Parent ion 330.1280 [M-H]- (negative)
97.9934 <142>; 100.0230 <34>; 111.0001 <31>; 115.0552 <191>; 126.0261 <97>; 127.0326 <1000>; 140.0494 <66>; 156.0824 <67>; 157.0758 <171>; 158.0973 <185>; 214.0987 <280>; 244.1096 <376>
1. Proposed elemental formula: C17H21N3O2S
2. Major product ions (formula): 158.0973 C11H12N-, 127.0326 C5H7N2S-, 115.0552 C9H7-
3. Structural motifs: alcohol, urea, benzene ring, thiazole
4. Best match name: 1-(2,3-dihydro-1H-inden-1-yl)-3-(5-ethyl-1,3-thiazol-2-yl)-1-(2-hydroxyethyl)urea
5. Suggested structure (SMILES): CCc1cnc(NC(=O)N(CCO)C2CCc3ccccc32)s1
6. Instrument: Bruker timsTOF Pro 2
7. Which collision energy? 40 eV
8. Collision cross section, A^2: 185.9
